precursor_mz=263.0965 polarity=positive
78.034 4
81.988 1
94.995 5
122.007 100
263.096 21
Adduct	[M+H]+
Formula	C12H14N4OS
Smiles	CC(C)(C)c1nnc(NCc2cc(C#N)cs2)o1
Instrument	Bruker timsTOF Pro 2
Collision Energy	stepped 20/40/60 eV
Ccs	166.8
